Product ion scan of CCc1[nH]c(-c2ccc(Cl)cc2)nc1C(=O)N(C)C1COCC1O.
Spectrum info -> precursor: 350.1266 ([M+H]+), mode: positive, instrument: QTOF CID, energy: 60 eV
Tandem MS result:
m/z	Abundance
68.0505	8
111.0004	17
117.0579	10
123.0002	22
138.0115	99
143.0736	7
150.0113	54
155.0603	10
164.0278	9
170.0840	4
178.0061	100
178.0428	10
189.0212	5
190.0296	10
205.0537	20
233.0489	62
